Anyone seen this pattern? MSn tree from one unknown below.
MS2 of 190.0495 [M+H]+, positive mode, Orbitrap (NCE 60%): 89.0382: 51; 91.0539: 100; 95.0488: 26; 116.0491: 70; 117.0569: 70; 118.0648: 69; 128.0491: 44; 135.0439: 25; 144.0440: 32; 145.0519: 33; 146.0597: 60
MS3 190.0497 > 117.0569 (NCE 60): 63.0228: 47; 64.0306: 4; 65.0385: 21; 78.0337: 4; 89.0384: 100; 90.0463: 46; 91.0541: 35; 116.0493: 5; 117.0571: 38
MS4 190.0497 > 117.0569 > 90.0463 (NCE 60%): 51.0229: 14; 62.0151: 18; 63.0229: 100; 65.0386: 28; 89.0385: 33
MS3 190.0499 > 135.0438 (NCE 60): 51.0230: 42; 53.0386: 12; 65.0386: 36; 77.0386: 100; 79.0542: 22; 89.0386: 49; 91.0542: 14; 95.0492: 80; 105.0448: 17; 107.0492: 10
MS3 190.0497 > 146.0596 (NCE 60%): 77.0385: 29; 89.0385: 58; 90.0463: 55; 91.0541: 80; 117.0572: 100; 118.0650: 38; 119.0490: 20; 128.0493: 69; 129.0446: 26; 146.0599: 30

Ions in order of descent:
C10H8NO3+ -(C2HO3)-> C8H7N+ -(CHN)-> C7H6+
C10H8NO3+ -(C2HNO)-> C8H7O2+
C10H8NO3+ -(CO2)-> C9H8NO+
Formula	C10H7NO3
Smiles	n1coc(-c2cccc(C(=O)O)c2)c1
Name	3-(1,3-oxazol-5-yl)benzoic Acid
